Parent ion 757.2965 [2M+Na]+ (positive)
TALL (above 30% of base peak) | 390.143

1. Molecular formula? C20H21N3O4
2. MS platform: Bruker timsTOF Pro 2
3. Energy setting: 60 eV
4. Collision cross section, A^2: 263.4
